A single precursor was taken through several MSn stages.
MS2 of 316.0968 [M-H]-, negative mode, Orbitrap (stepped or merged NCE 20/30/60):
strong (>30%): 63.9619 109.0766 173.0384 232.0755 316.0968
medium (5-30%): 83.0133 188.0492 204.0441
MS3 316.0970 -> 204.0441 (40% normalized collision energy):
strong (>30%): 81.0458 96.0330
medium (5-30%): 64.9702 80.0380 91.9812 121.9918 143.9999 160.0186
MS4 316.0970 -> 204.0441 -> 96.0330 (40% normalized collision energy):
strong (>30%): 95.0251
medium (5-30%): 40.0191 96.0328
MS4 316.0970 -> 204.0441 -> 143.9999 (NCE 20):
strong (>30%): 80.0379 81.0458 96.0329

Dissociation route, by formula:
C12H18N3O5S- -(C6H8O2)-> C6H10N3O3S- -(C2H6NO)-> C4H4N2O2S-
FORMULA: C12H19N3O5S
SMILES: CCn1cc(S(=O)(=O)N2CCOC(CC(=O)O)C2)nc1C
